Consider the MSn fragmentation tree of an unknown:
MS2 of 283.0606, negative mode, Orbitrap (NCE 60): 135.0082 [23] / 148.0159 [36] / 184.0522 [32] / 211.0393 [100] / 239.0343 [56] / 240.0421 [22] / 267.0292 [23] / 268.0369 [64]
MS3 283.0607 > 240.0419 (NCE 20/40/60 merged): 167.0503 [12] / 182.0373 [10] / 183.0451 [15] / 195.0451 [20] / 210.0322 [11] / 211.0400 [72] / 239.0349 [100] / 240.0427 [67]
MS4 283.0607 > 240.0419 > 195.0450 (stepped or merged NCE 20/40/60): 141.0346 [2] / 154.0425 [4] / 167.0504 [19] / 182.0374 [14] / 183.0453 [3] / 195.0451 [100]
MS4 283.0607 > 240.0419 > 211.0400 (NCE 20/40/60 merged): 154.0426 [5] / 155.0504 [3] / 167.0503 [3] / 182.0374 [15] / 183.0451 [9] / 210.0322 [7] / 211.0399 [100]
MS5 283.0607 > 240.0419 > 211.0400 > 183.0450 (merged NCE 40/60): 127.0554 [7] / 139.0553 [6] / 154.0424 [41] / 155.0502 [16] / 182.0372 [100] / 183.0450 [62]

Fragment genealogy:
C16H11O5- -(C2H3O)-> C14H8O4- -(CHO2)-> C13H7O2-
C16H11O5- -(C2H3O)-> C14H8O4- -(CHO)-> C13H7O3- -(CO)-> C12H7O2-
Question: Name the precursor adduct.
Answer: [M-H]-
Question: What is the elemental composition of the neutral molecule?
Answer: C16H12O5
Question: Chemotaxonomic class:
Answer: Phenylpropanoids and polyketides / Isoflavonoids
Question: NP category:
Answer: Shikimates and Phenylpropanoids > Isoflavonoids
Question: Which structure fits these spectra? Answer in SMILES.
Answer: COc1cc(-c2coc3cc(O)ccc3c2=O)ccc1O
Question: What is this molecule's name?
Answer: 3'-Methoxydaidzein
Question: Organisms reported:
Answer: Dalbergia odorifera, Tephrosia purpurea, Tephrosia pumila, Tephrosia cinerea and others
